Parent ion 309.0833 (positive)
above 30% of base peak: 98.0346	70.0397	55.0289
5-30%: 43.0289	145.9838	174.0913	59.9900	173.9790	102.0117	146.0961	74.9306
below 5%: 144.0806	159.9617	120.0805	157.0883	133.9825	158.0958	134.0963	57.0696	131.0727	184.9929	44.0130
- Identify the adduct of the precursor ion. [M+H]+
- Predicted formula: C13H16N4OS2
- Any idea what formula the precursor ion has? C13H17N4OS2+
- Translate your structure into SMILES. CCc1cccc(C)c1NC(=O)CSc1nnc(N)s1
- Instrument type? Orbitrap ID-X
- Which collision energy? NCE 60
